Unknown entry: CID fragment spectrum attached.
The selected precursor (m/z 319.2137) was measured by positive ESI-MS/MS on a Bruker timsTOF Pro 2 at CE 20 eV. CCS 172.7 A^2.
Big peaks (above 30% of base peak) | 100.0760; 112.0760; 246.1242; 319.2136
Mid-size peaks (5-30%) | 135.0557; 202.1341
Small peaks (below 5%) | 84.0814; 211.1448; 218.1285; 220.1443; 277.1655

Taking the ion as [M+H]+, the neutral mass is 319.2137 - 1.0073 = 318.2064 Da.
Mass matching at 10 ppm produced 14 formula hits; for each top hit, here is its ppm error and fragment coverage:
C14H27FN4O3 -0.9 ppm, 59%
C17H26N4O2 +2.7 ppm, 98%
C10H23FN10O +7.5 ppm, 72%
C17H26N4O2 is favoured by the fragmentation data (+2.7 ppm; RDBE 7).
How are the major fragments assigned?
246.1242 C13H16N3O2+, loss of C4H11N
202.1341 C12H16N3+, loss of C5H11NO2
135.0557 C7H7N2O+, loss of C10H20N2O
112.0760 C6H10NO+, loss of C11H17N3O
100.0760 C5H10NO+, loss of C12H17N3O
Substructures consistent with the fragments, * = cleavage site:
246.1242 *C(=O)N1CCC(C(=O)NCc2cccnc2)CC1
135.0557 *C(=O)NCc1cccnc1
100.0760 *C(=O)N(C)C(C)C
In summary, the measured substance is CC(C)N(C)C(=O)N1CCC(C(=O)NCc2cccnc2)CC1, of composition C17H26N4O2.
Caveat: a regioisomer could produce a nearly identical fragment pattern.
